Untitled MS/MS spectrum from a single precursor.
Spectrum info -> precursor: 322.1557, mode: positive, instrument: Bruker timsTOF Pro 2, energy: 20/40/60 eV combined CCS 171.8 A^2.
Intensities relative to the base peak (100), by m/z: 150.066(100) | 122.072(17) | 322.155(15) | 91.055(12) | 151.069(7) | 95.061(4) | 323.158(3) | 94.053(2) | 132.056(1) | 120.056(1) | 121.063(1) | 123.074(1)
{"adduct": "[M+H]+", "formula": "C19H19N3O2", "smiles": "O=C1CN(C(=O)CC2CC2Cc2ccccc2)c2ccncc2N1"}
